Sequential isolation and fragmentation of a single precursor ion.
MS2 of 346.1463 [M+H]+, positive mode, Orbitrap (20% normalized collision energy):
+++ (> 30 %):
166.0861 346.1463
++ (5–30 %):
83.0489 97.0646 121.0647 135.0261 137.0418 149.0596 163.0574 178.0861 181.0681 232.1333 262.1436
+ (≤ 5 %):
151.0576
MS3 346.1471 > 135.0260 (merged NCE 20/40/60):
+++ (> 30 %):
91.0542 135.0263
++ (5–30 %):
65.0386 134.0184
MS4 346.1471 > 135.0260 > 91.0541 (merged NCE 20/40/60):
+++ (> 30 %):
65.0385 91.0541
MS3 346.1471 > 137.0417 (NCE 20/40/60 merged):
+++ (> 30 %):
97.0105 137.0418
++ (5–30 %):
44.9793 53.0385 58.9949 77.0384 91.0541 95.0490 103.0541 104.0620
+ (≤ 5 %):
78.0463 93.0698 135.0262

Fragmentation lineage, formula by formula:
C19H24NO3S+ -(C11H17NO3)-> C8H7S+ -(CS)-> C7H7+
C19H24NO3S+ -(C11H15NO3)-> C8H9S+
Question: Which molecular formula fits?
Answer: C19H23NO3S
Question: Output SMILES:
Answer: Cc1ccccc1OCC(=O)NCC1(c2ccsc2)CCOCC1
